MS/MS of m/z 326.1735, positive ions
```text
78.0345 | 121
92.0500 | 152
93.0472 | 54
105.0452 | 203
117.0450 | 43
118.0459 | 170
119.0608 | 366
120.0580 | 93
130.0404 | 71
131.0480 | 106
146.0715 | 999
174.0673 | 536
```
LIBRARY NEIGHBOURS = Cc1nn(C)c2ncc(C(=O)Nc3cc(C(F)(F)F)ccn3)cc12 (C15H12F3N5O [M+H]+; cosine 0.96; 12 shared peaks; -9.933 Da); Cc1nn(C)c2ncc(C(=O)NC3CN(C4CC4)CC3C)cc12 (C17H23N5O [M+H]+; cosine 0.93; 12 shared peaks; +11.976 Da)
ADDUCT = [M+H]+
FORMULA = C16H19N7O
PRECURSOR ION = C16H20N7O+
FRAGMENTS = 174.0673 C9H8N3O+; 146.0715 C8H8N3+; 130.0404 C7H4N3+; 119.0608 C7H7N2+; 117.0450 C7H5N2+; 105.0452 C6H5N2+; 92.0500 C6H6N+; 78.0345 C5H4N+
GROUPS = amide, pyridine, piperidine, pyrazole
SMILES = Cc1nn(C)c2ncc(C(=O)N3CCCCC3c3nc[nH]n3)cc12
INSTRUMENT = Bruker timsTOF Pro 2
COLLISION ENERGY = 60 eV
CCS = 179.7
